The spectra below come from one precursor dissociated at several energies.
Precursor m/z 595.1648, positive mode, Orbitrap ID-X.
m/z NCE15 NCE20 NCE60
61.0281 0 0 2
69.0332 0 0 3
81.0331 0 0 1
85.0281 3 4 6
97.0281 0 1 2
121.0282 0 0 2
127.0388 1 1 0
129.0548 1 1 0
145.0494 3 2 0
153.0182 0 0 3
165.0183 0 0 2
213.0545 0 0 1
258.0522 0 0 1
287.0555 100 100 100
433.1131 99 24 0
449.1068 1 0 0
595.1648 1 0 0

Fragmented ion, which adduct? [M+H]+. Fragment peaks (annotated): 433.1131 C21H21O10+, 287.0555 C15H11O6+. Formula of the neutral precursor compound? C27H30O15. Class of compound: Phenylpropanoids and polyketides > Flavonoids > Flavonoid glycosides. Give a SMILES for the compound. c1(OC2OC(CO)C(O)C(O)C2O)c(-c2ccc(O)cc2)oc2cc(OC3OC(C)C(O)C(O)C3O)cc(O)c2c1=O.
